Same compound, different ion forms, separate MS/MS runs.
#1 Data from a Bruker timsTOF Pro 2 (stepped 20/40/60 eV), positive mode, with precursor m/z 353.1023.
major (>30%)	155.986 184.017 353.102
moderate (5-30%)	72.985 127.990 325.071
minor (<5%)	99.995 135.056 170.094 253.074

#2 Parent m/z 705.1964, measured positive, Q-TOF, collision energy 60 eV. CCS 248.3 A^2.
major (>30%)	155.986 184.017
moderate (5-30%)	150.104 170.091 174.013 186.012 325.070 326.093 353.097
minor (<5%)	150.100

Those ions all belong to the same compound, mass 352.0950 from 353.1023 as [M+H]+; 352.0946 from 705.1964 as [2M+H]+.
Question: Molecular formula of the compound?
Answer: C15H17ClN4O4
Question: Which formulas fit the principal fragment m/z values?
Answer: from the [M+H]+ precursor, 325.071 C13H14ClN4O4+; 184.017 C8H7ClNO2+; 170.094 C7H12N3O2+; 155.986 C6H3ClNO2+; 127.990 C5H3ClNO+
Question: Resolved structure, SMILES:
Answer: CCOc1ncc(C(=O)NC2COCC2Oc2cn[nH]c2)cc1Cl
